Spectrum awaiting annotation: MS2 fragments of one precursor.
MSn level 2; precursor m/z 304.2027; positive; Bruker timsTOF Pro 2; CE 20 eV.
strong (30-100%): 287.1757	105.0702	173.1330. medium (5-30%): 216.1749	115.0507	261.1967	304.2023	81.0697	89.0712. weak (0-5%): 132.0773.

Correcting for [M+H]+, the parent compound comes out at 304.2027 - 1.0073 = 303.1954 Da.
Mass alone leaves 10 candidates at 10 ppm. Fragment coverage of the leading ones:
C10H25N9S +0.2 ppm, 60%
C17H25N3O2 +2.5 ppm, 100%
C10H22FN9O +7.5 ppm, 85%
Best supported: C17H25N3O2, mass error +2.5 ppm, RDBE 7.
Taking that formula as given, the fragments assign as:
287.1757 C17H23N2O2+, loss of ammonia (H3N)
261.1967 C16H25N2O+, loss of isocyanic acid (CHNO)
216.1749 C15H22N+, loss of C2H4N2O2
173.1330 C13H17+, loss of C4H9N3O2
115.0507 C4H7N2O2+, loss of C13H19N
105.0702 C8H9+, loss of C9H17N3O2
81.0697 C6H9+, loss of C11H17N3O2
Structural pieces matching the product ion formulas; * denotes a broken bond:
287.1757 *C(=O)NC(=O)C(C)NCC1(c2cccc(C)c2)CCCC1
261.1967 *NC(=O)C(C)NCC1(c2cccc(C)c2)CCCC1
216.1749 *C(C)NCC1(c2cccc(C)c2)CCCC1
173.1330 *CC1(c2cccc(C)c2)CCCC1
We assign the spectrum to [2-({[1-(3-methylphenyl)cyclopentyl]methyl}amino)propanoyl]urea, formula C17H25N3O2, SMILES Cc1cccc(C2(CNC(C)C(=O)NC(N)=O)CCCC2)c1.
